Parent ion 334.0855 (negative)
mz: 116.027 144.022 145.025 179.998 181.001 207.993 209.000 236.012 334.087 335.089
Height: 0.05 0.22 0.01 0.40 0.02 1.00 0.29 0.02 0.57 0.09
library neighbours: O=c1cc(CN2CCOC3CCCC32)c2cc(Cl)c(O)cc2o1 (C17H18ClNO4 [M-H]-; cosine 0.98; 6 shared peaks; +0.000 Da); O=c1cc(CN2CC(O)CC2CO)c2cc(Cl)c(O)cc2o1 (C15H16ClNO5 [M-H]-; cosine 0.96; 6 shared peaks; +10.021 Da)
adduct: [M-H]-
neutral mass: 335.0924
formula: C17H18ClNO4
smiles: O=c1cc(CN2CCOCC3(CC3)C2)c2cc(Cl)c(O)cc2o1
instrument: Bruker timsTOF Pro 2
collision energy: 40 eV
ccs: 178.6
